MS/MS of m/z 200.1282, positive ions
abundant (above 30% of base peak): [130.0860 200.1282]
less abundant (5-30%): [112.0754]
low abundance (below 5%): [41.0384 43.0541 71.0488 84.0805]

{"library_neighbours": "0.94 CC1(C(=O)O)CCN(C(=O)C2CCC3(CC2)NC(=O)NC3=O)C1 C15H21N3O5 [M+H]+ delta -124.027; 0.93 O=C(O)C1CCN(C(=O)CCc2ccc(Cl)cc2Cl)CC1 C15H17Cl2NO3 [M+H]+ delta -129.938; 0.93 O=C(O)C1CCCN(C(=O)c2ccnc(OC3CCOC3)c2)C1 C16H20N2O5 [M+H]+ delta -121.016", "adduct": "[M+H]+", "candidate_formulas": "C10H17NO3 (+0.4 ppm)", "formula": "C10H17NO3", "smiles": "CC(C)C(=O)N1CCC(C(=O)O)CC1", "instrument": "Orbitrap ID-X", "collision_energy": "NCE 20%"}
